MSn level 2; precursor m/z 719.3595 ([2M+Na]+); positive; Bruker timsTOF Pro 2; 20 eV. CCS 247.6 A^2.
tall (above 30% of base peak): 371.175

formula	C19H25FN2O3
precursor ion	C38H50F2N4NaO6+
